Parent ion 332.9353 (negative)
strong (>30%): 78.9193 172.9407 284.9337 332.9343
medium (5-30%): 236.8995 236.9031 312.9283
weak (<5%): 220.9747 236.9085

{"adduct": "[M-H]-", "neutral_mass": "333.9423", "formula": "C10H8BrFN2O3S", "neutral_losses": "FH (hydrogen fluoride) to 312.9283", "groups": "sulfonamide, benzene ring, aryl fluoride, aryl bromide", "smiles": "Cc1cc(NS(=O)(=O)c2c(F)cccc2Br)no1", "instrument": "Bruker timsTOF Pro 2", "collision_energy": "20 eV", "ccs": "157.8"}
